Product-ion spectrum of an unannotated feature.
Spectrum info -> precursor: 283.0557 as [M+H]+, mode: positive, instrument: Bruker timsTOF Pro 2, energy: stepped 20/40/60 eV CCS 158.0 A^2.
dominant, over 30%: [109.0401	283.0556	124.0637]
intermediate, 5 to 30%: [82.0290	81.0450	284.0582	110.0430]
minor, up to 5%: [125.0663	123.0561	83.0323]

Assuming [M+H]+, what neutral mass results? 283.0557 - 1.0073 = 282.0484 Da.
A 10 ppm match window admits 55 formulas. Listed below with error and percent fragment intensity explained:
C9H12F2N2O4S -0.6 ppm, 94%
C8H10F3N4O2P -3.3 ppm, 94%
C12H11FN2O3S +3.5 ppm, 94%
The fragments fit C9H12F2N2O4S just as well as C12H11FN2O3S, but the true formula is C12H11FN2O3S (+3.5 ppm, RDBE 8).
Main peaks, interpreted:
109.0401 C5H5N2O+, loss of C7H7FO2S
81.0450 C4H5N2+, loss of C8H7FO3S
The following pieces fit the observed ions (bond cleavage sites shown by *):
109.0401 *Nc1ccc(O*)nc1
Output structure COc1ccc(NS(=O)(=O)c2ccccc2F)cn1, formula C12H11FN2O3S.
